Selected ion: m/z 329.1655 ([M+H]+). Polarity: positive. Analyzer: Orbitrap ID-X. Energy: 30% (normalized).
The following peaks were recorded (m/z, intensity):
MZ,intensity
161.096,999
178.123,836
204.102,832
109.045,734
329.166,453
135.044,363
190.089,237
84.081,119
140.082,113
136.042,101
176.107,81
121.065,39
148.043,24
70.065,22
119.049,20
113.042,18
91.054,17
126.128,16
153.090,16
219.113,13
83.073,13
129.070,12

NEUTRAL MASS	328.1587
PRECURSOR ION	C19H22FN2O2+
FRAGMENTS	204.102 C12H14NO2+, 178.123 C11H16NO+, 161.096 C11H13O+
FORMULA	C19H21FN2O2
SMILES	COc1ccc(C2CCN(C(=O)NCc3ccc(F)cc3)C2)cc1
